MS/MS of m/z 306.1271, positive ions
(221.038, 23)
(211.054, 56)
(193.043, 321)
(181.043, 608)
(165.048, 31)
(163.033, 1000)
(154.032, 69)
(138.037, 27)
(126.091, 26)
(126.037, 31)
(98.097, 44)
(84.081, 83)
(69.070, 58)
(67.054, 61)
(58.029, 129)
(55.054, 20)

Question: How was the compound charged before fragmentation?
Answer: [M+H]+
Question: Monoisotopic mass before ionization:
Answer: 305.1198
Question: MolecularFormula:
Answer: C15H19N3O2S
Question: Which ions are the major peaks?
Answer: 193.043 C9H9N2OS+; 181.043 C8H9N2OS+; 163.033 C8H7N2S+; 98.097 C6H12N+; 84.081 C5H10N+; 69.070 C5H9+; 67.054 C5H7+; 58.029 C2H4NO+
Question: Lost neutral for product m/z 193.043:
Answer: C6H11NO
Question: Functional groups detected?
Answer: amide, thiophene, pyrimidine
Question: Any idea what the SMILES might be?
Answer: Cc1sc2ncn(CC(=O)NC3CCCC3)c(=O)c2c1C
Question: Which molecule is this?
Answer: N-cyclopentyl-2-(5,6-dimethyl-4-oxothieno[2,3-d]pyrimidin-3(4H)-yl)acetamide
Question: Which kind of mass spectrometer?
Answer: Orbitrap ID-X
Question: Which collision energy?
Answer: NCE 60
